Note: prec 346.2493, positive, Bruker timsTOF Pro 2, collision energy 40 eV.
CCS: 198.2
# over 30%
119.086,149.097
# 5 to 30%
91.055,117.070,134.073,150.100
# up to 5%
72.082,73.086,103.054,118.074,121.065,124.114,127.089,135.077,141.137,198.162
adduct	[M+H]+
neutral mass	345.2416
precursor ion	C20H32N3O2+
fragments	149.097 C10H13O+; 134.073 C7H8N3+; 119.086 C9H11+; 117.070 C9H9+; 91.055 C7H7+
diagnostic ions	91.055 = benzyl/tropylium
formula	C20H31N3O2
rdbe	7
groups	amide; methoxy; secondary amine; tertiary amine; benzene ring; piperidine
smiles	COc1ccc(C)cc1C(C)NCC(=O)NC1CCN(C2CC2)CC1
name	N-(1-cyclopropylpiperidin-4-yl)-2-{[(1S)-1-(2-methoxy-5-methylphenyl)ethyl]amino}acetamide
